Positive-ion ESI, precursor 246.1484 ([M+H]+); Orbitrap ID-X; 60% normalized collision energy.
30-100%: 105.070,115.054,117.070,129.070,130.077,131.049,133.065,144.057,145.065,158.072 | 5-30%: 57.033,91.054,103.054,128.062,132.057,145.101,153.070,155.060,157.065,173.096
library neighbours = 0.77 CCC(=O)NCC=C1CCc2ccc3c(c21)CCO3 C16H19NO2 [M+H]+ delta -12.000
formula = C15H19NO2
rdbe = 7
class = Coumarans
smiles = CCC(=O)NCC1CC1c1cccc2c1CCO2
name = Tasimelteon
